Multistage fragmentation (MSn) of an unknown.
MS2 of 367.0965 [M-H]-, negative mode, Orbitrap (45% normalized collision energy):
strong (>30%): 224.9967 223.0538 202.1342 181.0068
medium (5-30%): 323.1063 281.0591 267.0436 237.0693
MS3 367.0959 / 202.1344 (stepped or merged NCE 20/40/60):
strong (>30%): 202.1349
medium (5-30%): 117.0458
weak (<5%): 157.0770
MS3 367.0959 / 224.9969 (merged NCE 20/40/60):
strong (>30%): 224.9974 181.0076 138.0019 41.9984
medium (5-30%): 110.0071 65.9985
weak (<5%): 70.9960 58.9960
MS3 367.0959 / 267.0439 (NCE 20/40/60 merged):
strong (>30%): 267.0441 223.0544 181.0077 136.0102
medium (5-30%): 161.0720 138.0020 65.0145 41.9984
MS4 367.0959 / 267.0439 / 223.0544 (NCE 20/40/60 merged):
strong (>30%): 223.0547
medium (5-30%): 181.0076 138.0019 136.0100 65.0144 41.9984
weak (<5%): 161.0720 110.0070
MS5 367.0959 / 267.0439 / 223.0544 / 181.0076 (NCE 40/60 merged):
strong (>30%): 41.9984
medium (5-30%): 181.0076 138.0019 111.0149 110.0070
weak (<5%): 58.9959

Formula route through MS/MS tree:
C16H19N2O6S-, minus C8H14O2 gives C8H5N2O4S-
C16H19N2O6S-, minus C5H8O2 gives C11H11N2O4S-, minus CO2 gives C10H11N2O2S-, minus C3H6 gives C7H5N2O2S-
Q: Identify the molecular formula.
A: C16H20N2O6S
Q: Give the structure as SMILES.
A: Cc1c(C(=O)O)sc2[nH]c(=O)n(C(C)(C)C(=O)OC(C)(C)C)c(=O)c12
